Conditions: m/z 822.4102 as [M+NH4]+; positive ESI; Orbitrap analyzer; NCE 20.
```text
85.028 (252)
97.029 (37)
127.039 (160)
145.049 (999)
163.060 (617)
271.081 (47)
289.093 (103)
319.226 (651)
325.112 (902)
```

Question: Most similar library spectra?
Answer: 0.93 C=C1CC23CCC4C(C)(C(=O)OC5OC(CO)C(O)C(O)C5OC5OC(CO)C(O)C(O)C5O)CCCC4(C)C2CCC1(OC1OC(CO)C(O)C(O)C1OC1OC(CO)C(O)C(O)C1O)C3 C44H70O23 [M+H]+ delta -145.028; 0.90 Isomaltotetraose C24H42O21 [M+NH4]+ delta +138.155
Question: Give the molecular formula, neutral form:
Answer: C38H60O18
Question: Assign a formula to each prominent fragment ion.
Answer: 325.112 C12H21O10+; 319.226 C20H31O3+; 289.093 C12H17O8+; 271.081 C12H15O7+; 163.060 C6H11O5+; 145.049 C6H9O4+; 127.039 C6H7O3+; 85.028 C4H5O2+
Question: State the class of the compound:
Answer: Lipids and lipid-like molecules / Prenol lipids
Question: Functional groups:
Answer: carboxylic acid, alcohol, glycoside
Question: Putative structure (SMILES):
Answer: C=C1CC23CCC4C(C)(C(=O)O)CCCC4(C)C2CCC1(OC1OC(CO)C(O)C(OC2OC(CO)C(O)C(O)C2O)C1OC1OC(CO)C(O)C(O)C1O)C3
Question: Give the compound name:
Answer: Rebaudioside B
Question: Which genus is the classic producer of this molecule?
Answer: Stevia
